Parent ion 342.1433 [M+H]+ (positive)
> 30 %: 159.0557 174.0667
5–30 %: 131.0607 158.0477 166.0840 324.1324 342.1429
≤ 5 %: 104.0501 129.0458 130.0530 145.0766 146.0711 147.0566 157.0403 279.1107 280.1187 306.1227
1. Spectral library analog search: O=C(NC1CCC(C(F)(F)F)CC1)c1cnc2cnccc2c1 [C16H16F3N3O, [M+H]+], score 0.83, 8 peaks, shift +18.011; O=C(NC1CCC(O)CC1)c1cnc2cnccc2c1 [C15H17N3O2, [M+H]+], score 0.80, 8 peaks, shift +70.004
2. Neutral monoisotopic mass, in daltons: 341.1351
3. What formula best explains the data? C16H18F3N3O2
4. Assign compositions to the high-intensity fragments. 324.1324 C16H17F3N3O+; 174.0667 C9H8N3O+; 159.0557 C9H7N2O+; 158.0477 C9H6N2O+; 131.0607 C8H7N2+
5. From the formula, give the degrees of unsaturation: 8
6. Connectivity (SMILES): c12cc(C(=O)NC3CCC(C(F)(F)F)CC3)ccc1[nH]c(CO)n2
7. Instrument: Bruker timsTOF Pro 2
8. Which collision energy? 40 eV
9. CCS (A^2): 191.6
